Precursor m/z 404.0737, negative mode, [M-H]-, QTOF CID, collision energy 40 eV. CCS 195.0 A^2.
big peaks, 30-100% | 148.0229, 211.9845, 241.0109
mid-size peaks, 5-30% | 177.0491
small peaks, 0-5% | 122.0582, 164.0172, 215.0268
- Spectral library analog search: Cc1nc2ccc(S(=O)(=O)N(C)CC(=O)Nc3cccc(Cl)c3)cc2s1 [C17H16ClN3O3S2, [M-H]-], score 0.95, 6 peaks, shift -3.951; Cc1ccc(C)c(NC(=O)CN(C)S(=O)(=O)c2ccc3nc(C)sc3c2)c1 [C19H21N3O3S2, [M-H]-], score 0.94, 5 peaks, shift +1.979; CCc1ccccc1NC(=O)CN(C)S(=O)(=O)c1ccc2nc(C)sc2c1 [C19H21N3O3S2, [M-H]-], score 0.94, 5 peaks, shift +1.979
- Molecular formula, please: C18H19N3O4S2
- Formula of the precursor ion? C18H18N3O4S2-
- Index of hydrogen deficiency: 11
- Which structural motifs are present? amide, methoxy, sulfonamide, benzene ring, thiazole
- Structural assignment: COc1cccc(NC(=O)CN(C)S(=O)(=O)c2ccc3nc(C)sc3c2)c1
